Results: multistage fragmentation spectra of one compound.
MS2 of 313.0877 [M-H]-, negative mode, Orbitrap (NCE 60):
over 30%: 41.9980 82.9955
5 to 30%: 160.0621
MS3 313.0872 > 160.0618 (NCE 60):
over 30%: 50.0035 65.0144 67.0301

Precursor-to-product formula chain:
C14H13N6OS- -(C7H7NOS)-> C7H6N5-
Q: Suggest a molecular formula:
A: C14H14N6OS
Q: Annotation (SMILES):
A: C(CNc1ccc(-n2cccn2)nn1)NC(=O)c1cccs1
